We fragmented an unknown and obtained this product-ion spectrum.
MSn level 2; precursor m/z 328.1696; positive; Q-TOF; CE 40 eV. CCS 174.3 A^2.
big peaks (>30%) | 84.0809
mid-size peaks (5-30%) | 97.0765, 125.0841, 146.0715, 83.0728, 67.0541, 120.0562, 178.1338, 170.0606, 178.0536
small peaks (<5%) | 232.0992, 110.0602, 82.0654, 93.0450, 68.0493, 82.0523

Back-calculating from [M+H]+, 328.1696 - 1.0073 yields a neutral mass of 327.1623 Da.
Candidates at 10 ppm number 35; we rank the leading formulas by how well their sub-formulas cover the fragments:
C16H18FN7 +4.7 ppm, 100%
C15H23ClFN5 -0.9 ppm, 98%
C13H22FN7S -5.6 ppm, 98%
C15H25N3O3S +2.0 ppm, 97%
C15H22FN3O4 +8.8 ppm, 97%
Both C15H25N3O3S and C16H18FN7 account for the product ions equally. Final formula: C15H25N3O3S (+2.0 ppm, RDBE 5).
Here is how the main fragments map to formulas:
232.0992 C10H18NO3S+, loss of C5H8N2
178.1338 C10H16N3+, loss of C5H10O3S
178.0536 C6H12NO3S+, loss of C9H14N2
146.0715 C8H8N3+, loss of C7H18O3S
125.0841 C7H11NO+, loss of C8H15N2O2S
97.0765 C5H9N2+, loss of C10H17NO3S
84.0809 C5H10N+, loss of C10H16N2O3S; tetrahydropyridinium (piperidine type)
83.0728 C5H9N+, loss of C10H17N2O3S
67.0541 C5H7+, loss of C10H19N3O3S
Answer: 1-[3-(2-ethyl-1H-imidazol-1-yl)piperidin-1-yl]-2-(propane-1-sulfonyl)ethan-1-one; C15H25N3O3S; CCCS(=O)(=O)CC(=O)N1CCCC(n2ccnc2CC)C1
